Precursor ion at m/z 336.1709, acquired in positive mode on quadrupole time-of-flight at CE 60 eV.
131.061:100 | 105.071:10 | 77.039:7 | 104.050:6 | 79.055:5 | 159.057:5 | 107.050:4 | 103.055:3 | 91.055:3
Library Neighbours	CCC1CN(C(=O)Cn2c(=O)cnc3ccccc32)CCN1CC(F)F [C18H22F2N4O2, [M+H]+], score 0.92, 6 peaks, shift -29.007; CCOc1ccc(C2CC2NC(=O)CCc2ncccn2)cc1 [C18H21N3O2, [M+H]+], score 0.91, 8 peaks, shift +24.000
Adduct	[M+H]+
Candidate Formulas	C20H21N3O2 (+0.7 ppm), C9H23F2N5O6 (+5.9 ppm), C12H26ClN7S (-6.8 ppm), C8H18F5N9 (+9.2 ppm), C11H24F3N3O5 (-9.5 ppm); 37 CHNOPSFCl formulas within 10 ppm
Formula	C20H21N3O2
Fragments	159.057 C9H7N2O+, 131.061 C8H7N2+, 107.050 C7H7O+, 105.071 C8H9+, 104.050 C7H6N+, 103.055 C8H7+, 79.055 C6H7+, 77.039 C6H5+
Diagnostic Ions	91.055 = benzyl/tropylium; 77.039 = phenyl
Smiles	O=C(Cc1c[nH]c2ncccc12)NCc1ccccc1OC1CCC1
